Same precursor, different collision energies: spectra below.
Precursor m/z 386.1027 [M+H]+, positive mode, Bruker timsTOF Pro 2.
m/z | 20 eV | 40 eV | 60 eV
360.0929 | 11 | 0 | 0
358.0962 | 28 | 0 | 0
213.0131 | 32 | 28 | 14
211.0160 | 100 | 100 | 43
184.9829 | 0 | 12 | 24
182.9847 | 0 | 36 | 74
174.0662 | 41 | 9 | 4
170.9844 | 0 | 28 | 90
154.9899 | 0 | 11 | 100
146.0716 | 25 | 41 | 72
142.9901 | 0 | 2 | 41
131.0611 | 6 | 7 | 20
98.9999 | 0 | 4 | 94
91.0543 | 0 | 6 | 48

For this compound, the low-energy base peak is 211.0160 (C10H8ClO3+) and the high-energy base peak is 154.9899 (C7H4ClO2+).
Major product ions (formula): 211.0160 C10H8ClO3+, 182.9847 C8H4ClO3+, 170.9844 C7H4ClO3+, 154.9899 C7H4ClO2+, 142.9901 C6H4ClO2+, 98.9999 C5H4Cl+, 91.0543 C7H7+. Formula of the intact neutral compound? C18H16ClN5O3. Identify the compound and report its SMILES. Cc1c(NC(=O)c2cc(Cl)c3c(c2)OCCCO3)cccc1-n1cnnn1.
